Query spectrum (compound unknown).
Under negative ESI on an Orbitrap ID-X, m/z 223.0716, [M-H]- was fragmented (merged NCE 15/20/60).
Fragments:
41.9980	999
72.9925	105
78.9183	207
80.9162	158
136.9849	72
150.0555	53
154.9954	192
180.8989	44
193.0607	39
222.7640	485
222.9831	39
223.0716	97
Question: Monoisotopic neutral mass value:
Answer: 224.0797
Question: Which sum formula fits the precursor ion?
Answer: C10H11N2O4-
Question: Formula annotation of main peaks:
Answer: 193.0607 C9H9N2O3-; 150.0555 C8H8NO2-; 41.9980 CNO-
Question: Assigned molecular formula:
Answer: C10H12N2O4
Question: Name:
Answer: stavudine
Question: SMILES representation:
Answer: Cc1cn(C2C=CC(CO)O2)c(=O)[nH]c1=O
